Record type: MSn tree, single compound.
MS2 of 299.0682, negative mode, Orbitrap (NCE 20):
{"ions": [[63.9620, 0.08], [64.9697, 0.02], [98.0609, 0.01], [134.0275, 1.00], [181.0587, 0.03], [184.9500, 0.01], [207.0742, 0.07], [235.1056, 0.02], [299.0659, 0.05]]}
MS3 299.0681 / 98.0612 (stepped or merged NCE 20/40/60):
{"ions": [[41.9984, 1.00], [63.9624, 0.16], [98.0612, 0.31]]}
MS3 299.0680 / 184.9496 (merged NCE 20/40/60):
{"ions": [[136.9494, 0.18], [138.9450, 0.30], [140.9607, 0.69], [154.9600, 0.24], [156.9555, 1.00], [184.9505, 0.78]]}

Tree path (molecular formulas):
C10H14F3N2O3S-, minus C5H6F3NO2S gives C5H8NO-
Adduct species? [M-H]-
Which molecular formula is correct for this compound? C10H15F3N2O3S
Can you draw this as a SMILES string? O=C(NCC1(C(F)(F)F)CC1)N1CCS(=O)(=O)CC1
